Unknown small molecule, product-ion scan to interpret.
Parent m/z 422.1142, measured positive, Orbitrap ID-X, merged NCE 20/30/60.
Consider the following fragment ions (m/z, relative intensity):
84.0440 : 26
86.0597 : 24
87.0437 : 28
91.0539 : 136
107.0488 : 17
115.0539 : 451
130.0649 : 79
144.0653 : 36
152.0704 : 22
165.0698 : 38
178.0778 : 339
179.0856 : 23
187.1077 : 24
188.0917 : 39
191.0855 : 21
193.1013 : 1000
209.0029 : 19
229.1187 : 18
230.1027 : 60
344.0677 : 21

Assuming [M+H]+, what neutral mass results? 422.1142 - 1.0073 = 421.1069 Da.
formula_candidates=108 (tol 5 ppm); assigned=C20H18F3N3O2S; error=-0.6 ppm; rdbe=12
Major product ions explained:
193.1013 C15H13+, loss of C5H6F3N3O2S
165.0698 C13H9+, loss of C7H10F3N3O2S
130.0649 C9H8N+, loss of C11H11F3N2O2S
115.0539 C9H7+, loss of C11H12F3N3O2S
91.0539 C7H7+, loss of C13H12F3N3O2S; benzyl/tropylium
Structural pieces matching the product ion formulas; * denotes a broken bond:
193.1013 *Cc1ccccc1C(C*)c1ccccc1
165.0698 *c1ccccc1C(*)c1ccccc1
130.0649 *C1CN(*)Cc2ccccc21
All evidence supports C20H18F3N3O2S with the connectivity Cn1cc(S(=O)(=O)N2Cc3ccccc3C(c3ccccc3)C2)c(C(F)(F)F)n1.
